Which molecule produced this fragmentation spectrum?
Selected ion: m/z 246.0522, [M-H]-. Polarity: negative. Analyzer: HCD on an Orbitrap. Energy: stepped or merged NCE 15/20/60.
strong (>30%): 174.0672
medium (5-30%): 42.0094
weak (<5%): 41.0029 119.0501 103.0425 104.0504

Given [M-H]-, one obtains M = 246.0522 + 1.0073 = 247.0595 Da.
Even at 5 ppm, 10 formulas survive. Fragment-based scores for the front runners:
C11H9N3O4 +0.7 ppm, 100%
C9H11F2N3OS +1.6 ppm, 100%
C7H13F3NO3P +3.9 ppm, 79%
C8H10FN3O5 -3.9 ppm, 25%
Rather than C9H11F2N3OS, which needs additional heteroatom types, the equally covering C11H9N3O4 is selected (+0.7 ppm, RDBE 9).
Assigned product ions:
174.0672 C9H8N3O-, loss of C2O3
42.0094 N3-, loss of C11H8O4
41.0029 C2HO-, loss of C9H7N3O3
What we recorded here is HIV-1 Integrase Inhibitor, with formula C11H9N3O4 and SMILES [N-]=[N+]=NCc1cccc(C(O)=CC(=O)C(=O)O)c1.
